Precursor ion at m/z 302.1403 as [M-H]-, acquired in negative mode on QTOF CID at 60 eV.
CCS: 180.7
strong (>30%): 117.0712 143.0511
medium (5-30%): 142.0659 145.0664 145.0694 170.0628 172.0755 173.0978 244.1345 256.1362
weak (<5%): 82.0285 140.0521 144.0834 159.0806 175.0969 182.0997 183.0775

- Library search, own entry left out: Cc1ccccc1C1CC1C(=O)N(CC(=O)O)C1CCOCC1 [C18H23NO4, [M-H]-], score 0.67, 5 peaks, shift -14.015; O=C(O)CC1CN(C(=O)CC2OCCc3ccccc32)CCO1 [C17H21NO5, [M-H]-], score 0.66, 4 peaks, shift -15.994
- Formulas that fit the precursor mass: C12H24F3NO2S (-1.3 ppm), C17H21NO4 (+1.7 ppm), C10H18F5N5 (-2.2 ppm); 23 CHNOPSFCl formulas within 10 ppm
- MolecularFormula: C17H21NO4
- Losses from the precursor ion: CH2O2 (formic acid (or H2O + CO)) to 256.1362
- Best-matching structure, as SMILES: O=C(O)CN(C(=O)c1ccc2c(c1)CCC2)C1CCOCC1
